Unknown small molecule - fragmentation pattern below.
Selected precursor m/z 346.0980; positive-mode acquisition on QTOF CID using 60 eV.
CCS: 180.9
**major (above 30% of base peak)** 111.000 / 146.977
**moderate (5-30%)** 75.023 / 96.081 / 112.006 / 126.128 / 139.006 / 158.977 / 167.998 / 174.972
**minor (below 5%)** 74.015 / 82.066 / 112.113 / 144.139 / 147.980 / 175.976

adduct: [M+H]+
formula: C16H21Cl2NO3
smiles: CCCC1(CO)CCN(C(C(=O)O)c2ccc(Cl)c(Cl)c2)C1
name: 2-(3,4-dichlorophenyl)-2-[3-(hydroxymethyl)-3-propylpyrrolidin-1-yl]acetic acid
